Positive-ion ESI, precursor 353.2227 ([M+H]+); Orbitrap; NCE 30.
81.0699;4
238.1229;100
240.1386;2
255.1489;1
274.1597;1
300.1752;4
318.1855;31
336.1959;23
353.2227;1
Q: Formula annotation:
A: C22H28N2O2
Q: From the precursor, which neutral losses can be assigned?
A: H3N (ammonia) to 336.1959
Q: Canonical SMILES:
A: c1(NC2CCC(O)CC2)ccc(-c2ccc(C(C)C)cc2)cc1C(N)=O
Q: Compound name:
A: Grp94 Inhibitor-1
